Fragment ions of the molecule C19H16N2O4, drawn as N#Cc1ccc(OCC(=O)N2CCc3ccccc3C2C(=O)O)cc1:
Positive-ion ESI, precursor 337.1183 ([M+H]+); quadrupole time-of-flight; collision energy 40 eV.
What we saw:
102.0346  22 "C7H4N+",
104.0501  15 "C7H6N+",
117.0706  29 "C9H9+",
132.0452  34 "C8H6NO+",
132.0815  61 "C9H10N+",
144.0817  7 "C10H10N+",
145.0894  100 "C10H11N+",
263.1182  6 "C17H15N2O+"
